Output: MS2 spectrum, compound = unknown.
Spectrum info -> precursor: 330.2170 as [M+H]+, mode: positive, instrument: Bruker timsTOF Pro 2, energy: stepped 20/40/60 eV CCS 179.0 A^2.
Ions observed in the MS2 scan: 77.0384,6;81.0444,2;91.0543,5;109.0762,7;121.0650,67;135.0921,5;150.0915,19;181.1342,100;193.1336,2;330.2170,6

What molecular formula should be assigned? C19H27N3O2. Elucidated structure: c1(CNCC2CCCOC2c2cnn(CC)c2)cccc(CO)c1.
